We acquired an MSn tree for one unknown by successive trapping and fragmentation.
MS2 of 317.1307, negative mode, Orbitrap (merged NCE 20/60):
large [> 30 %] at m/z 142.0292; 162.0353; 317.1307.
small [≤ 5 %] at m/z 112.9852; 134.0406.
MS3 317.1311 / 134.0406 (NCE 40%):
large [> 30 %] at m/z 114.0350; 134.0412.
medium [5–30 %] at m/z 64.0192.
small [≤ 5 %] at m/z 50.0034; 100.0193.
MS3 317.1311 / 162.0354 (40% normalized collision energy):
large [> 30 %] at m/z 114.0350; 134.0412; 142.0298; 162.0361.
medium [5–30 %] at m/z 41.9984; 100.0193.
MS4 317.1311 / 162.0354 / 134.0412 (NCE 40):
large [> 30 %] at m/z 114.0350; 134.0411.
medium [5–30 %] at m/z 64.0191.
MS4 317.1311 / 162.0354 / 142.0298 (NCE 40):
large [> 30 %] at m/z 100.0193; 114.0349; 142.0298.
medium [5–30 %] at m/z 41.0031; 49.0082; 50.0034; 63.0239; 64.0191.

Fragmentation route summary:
C17H18FN2O3-, minus C9H13NO3 gives C8H5FN-
adduct	[M-H]-
formula	C17H19FN2O3
smiles	CCC1(C)COCCN1C(=O)c1cc(=O)[nH]c2ccc(F)cc12
